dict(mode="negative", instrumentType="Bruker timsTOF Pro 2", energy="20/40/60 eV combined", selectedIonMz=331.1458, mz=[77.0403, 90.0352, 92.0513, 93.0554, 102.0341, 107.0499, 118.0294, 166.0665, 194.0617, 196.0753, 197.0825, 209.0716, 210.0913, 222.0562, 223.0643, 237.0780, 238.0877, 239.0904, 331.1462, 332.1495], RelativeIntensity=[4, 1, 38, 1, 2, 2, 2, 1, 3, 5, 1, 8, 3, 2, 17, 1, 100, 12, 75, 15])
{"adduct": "[M-H]-", "formula": "C21H20N2O2", "smiles": "COc1cccc(CNc2ccccc2C(=O)Nc2ccccc2)c1"}
